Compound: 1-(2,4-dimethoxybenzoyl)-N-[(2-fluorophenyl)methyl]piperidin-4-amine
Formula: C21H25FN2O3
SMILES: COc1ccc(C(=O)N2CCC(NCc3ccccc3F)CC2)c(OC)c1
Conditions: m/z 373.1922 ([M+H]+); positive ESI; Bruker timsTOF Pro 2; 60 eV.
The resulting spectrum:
dominant, > 30 %: 122.037 165.055 [C9H9O3+]. intermediate, 5–30 %: 77.039 107.013 107.050 135.045 150.032. minor, ≤ 5 %: 79.019 92.026 94.042 109.065 [C7H9O+].
Collision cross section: 185.1
